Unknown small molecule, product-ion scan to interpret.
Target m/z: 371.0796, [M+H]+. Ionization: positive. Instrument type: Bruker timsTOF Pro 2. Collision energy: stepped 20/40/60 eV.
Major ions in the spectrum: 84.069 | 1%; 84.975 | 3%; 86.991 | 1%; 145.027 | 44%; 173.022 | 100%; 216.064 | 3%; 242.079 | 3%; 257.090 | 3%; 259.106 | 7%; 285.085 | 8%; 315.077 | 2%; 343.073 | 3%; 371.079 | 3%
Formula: C15H13F3N4O2S
Name: 1-(1,2,3-thiadiazole-5-carbonyl)-4-[4-(trifluoromethyl)benzoyl]piperazine
Smiles: FC(F)(F)c1ccc(C(=O)N2CCN(C(=O)c3cnns3)CC2)cc1
